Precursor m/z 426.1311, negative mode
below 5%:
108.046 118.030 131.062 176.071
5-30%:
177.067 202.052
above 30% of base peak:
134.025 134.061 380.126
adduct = [M+HCOO]-
neutral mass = 381.1325
candidate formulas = C20H19N3O5 (+1.1 ppm), C11H26Cl2FN5O4 (-4.4 ppm), C20H28ClNS2 (-6.0 ppm), C17H29Cl2NO2S (+8.6 ppm); 116 CHNOPSFCl formulas within 10 ppm
formula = C20H19N3O5
neutral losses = CH2O2 (formic acid from the adduct) to 380.126
smiles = C(CCn1c(=O)oc2ccccc21)C(=O)N1CC(C(N)=O)Oc2ccccc21
instrument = Bruker timsTOF Pro 2
collision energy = stepped 20/40/60 eV
ccs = 196.5
